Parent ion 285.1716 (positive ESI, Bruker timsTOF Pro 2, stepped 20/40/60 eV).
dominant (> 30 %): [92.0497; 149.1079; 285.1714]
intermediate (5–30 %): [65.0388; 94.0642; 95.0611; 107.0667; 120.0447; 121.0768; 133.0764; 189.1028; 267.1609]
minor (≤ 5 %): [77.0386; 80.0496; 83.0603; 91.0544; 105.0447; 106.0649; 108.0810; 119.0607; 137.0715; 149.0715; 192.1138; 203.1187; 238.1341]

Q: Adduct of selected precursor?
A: [M+H]+
Q: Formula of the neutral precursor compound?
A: C16H20N4O
Q: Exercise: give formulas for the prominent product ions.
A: 267.1609 C16H19N4+; 189.1028 C11H13N2O+; 149.1079 C9H13N2+; 121.0768 C7H9N2+; 120.0447 C7H6NO+; 95.0611 C5H7N2+; 92.0497 C6H6N+; 65.0388 C5H5+
Q: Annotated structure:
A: Cc1cccc(C(=O)N2CCCCC2c2ccnn2C)n1
